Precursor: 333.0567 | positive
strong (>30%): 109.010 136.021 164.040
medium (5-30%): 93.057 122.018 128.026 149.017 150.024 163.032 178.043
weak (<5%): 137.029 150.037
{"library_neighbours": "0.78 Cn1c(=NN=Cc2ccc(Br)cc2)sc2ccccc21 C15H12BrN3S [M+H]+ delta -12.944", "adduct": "[M+H]+", "formula": "C15H13ClN4OS", "fragments": "164.040 C8H8N2S+; 149.017 C7H5N2S+; 128.026 C6H7ClN+", "rdbe": "11", "smiles": "c12ccccc1n(C)c(=NNC(=O)Nc1ccc(Cl)cc1)s2", "instrument": "Orbitrap ID-X", "collision_energy": "60% (normalized)"}
